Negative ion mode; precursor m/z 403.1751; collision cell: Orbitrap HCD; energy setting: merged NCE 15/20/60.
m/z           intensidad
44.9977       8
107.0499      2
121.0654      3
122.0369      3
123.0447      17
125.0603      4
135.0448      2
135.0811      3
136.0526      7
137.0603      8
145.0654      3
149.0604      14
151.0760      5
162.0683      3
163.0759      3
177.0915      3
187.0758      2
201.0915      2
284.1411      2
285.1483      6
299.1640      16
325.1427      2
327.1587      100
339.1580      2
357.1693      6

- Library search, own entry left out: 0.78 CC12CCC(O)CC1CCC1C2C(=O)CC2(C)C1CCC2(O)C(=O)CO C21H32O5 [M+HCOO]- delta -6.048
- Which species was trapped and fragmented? [M+HCOO]-
- Top-ranked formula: C21H26O5
- Assign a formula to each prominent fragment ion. 357.1693 C21H25O5-, 327.1587 C20H23O4-, 299.1640 C19H23O3-, 285.1483 C18H21O3-, 149.0604 C9H9O2-, 137.0603 C8H9O2-, 136.0526 C8H8O2-, 123.0447 C7H7O2-
- Likely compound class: Lipids and lipid-like molecules > Steroids and steroid derivatives > Hydroxysteroids
- Give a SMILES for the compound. C12CCC(O)(C(=O)CO)C1(C)CC(=O)C1C2CCC2=CC(=O)C=CC21C
- Proper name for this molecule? prednisone
